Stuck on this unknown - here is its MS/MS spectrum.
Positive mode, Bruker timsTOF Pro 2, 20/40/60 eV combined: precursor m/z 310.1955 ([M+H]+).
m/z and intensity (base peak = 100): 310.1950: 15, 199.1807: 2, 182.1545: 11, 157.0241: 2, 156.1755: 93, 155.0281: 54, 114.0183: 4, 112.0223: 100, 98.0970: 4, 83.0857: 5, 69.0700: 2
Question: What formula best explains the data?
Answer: C16H27N3OS
Question: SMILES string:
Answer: C(C)(C)CC1(C)CCN(C(=O)NC(C)c2nccs2)CC1
